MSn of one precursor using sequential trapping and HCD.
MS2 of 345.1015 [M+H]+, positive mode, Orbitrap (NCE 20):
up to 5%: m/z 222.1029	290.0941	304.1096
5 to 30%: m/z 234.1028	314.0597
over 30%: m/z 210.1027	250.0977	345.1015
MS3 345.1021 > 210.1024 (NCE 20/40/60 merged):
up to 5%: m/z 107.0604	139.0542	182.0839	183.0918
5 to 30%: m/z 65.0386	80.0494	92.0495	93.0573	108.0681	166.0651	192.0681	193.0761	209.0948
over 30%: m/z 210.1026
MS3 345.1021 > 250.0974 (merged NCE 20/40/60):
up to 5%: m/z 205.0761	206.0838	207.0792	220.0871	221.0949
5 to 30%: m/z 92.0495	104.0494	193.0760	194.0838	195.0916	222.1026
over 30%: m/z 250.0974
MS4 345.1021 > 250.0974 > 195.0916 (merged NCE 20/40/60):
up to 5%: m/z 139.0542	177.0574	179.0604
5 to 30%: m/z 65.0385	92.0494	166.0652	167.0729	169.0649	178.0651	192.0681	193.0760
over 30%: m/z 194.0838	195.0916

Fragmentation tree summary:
C16H17N4O3S+ -(C3H5NO3S)-> C13H12N3+
C16H17N4O3S+ -(CH5NO2S)-> C15H12N3O+ -(C2HNO)-> C13H11N2+
Identify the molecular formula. C16H16N4O3S. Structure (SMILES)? CNS(=O)(=O)CC(=O)Nc1ccc(-n2ncc3ccccc32)cc1.
